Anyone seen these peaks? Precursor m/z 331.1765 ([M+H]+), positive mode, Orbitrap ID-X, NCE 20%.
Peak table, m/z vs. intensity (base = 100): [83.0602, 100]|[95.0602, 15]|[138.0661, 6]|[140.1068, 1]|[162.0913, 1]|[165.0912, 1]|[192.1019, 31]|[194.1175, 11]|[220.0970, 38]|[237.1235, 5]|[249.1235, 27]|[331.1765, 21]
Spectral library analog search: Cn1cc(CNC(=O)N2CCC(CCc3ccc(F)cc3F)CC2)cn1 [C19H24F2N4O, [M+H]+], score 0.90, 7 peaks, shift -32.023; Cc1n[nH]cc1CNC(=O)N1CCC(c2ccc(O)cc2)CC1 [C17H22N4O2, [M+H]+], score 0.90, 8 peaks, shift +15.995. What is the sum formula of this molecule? C17H22N4O3. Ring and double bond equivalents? 9. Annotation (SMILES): COc1cc2c(cc1OC)CN(C(=O)NCc1cn[nH]c1C)CC2.
